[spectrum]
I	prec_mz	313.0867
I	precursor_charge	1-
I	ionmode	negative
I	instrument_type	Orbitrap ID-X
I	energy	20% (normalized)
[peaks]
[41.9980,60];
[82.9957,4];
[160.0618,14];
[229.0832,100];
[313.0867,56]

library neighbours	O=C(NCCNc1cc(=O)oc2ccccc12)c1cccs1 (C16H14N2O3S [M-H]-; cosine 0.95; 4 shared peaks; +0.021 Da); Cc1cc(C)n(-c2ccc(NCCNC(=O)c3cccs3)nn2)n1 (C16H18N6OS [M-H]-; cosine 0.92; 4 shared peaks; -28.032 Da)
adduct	[M-H]-
formula	C14H14N6OS
fragments	229.0832 C10H9N6O-, 160.0618 C7H6N5-, 41.9980 CNO-
diagnostic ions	41.9980 = cyanate
smiles	O=C(NCCNc1ccc(-n2cccn2)nn1)c1cccs1
